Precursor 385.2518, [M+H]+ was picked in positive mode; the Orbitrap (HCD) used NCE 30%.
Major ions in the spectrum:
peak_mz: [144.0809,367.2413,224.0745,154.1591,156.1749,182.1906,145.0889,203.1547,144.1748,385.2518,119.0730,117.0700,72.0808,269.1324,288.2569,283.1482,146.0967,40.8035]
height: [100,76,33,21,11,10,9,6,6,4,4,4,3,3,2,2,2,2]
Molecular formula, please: C20H36N2O3S. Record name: Ibutilide. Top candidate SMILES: CCCCCCCN(CC)CCCC(O)c1ccc(NS(C)(=O)=O)cc1.
